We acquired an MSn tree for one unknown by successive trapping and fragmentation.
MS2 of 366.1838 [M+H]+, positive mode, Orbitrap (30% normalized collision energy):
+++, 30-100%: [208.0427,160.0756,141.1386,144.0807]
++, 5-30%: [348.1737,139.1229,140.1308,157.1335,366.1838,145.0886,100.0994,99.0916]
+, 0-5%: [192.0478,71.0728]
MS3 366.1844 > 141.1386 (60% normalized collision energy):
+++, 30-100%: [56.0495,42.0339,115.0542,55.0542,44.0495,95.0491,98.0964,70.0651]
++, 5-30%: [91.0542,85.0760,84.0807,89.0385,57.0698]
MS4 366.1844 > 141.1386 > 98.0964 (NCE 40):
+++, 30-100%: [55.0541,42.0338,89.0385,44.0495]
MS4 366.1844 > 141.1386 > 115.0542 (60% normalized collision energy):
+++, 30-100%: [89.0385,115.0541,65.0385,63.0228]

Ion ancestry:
C18H28N3O3S+ -(C10H11NO3S)-> C8H17N2+ -(C2H5N)-> C6H12N+
Q: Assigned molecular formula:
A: C18H27N3O3S
Q: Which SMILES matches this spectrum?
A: Cc1c(S(=O)(=O)N2CCN(CC(C)(C)O)CC2)c2ccccc2n1C
